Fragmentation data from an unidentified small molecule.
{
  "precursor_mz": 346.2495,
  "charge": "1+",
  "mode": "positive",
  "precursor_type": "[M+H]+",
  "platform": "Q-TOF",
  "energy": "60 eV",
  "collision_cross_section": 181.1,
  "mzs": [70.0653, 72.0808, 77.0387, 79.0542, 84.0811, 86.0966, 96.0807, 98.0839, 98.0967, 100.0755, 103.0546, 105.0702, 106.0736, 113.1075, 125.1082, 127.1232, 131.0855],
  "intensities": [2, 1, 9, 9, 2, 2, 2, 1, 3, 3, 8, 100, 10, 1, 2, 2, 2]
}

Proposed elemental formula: C20H31N3O2
Structure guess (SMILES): C1COCCN1C(=O)C(C)N1CCCN(Cc2ccccc2C)CC1
